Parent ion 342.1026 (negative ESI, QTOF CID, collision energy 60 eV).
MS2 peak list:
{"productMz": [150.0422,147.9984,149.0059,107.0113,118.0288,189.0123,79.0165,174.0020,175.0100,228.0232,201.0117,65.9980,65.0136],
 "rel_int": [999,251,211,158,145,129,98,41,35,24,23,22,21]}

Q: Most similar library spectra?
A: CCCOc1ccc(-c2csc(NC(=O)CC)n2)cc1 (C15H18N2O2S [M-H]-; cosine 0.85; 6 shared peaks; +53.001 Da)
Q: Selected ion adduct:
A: [M-H]-
Q: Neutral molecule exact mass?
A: 343.1103
Q: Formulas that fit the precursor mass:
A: C16H17N5O2S (-1.2 ppm), C13H15F2N5O4 (+1.9 ppm), C12H20ClF2N3O4 (-3.4 ppm), C14H16F3N5S (+5.9 ppm), C11H15ClFN9O (+7.8 ppm); 68 CHNOPSFCl formulas within 10 ppm
Q: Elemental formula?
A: C16H17N5O2S
Q: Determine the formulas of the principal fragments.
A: 189.0123 C9H5N2OS-, 174.0020 C9H4NOS-
Q: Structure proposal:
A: CC(C)Oc1ccc(-c2csc(NC(=O)c3cnnn3C)n2)cc1
Q: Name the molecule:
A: 1-methyl-N-{4-[4-(propan-2-yloxy)phenyl]-1,3-thiazol-2-yl}-1H-1,2,3-triazole-5-carboxamide
